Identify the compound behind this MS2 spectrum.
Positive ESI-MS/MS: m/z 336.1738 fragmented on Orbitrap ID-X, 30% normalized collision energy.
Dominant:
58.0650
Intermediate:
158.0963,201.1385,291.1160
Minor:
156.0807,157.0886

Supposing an [M+H]+ ion, M works out to 336.1738 - 1.0073 = 335.1665 Da.
Taking C17H25N3O2S from the 16 candidates at 5 ppm (-0.7 ppm error, RDBE 7).
MS2 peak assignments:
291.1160 C15H19N2O2S+, loss of dimethylamine or ethylamine (C2H7N)
201.1385 C13H17N2+, loss of C4H9NO2S
158.0963 C11H12N+, loss of C6H14N2O2S
58.0650 C3H8N+, loss of C14H18N2O2S; dimethyliminium
Compound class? Organoheterocyclic compounds > Indoles and derivatives > Tryptamines and derivatives
Structure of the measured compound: Almotriptan, C17H25N3O2S, CN(C)CCc1c[nH]c2ccc(CS(=O)(=O)N3CCCC3)cc12.
